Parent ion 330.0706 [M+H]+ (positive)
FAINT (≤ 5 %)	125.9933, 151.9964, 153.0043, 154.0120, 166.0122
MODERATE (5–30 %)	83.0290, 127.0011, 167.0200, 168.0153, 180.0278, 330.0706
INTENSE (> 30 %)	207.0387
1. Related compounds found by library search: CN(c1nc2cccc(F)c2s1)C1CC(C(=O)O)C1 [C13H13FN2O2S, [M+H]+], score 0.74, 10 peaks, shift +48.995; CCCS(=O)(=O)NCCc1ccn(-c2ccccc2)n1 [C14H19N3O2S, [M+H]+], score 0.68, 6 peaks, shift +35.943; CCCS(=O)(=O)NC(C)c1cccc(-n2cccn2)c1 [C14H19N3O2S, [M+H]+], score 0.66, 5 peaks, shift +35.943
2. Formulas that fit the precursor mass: C7H16Cl2F3N5O2 (0.0 ppm), C16H12FN3O2S (-0.3 ppm), C14H6F3N7 (-1.1 ppm); 42 CHNOPSFCl formulas within 5 ppm
3. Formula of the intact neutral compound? C16H12FN3O2S
4. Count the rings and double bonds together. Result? 12
5. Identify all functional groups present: ester; benzene ring; pyridine; thiazole; aryl fluoride
6. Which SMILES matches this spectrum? O=C(OC1CN(c2nc3ccc(F)cc3s2)C1)c1cccnc1
7. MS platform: Orbitrap ID-X, MSn scans merged into one pseudo-MS2
8. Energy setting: NCE 20/30/40/60 merged
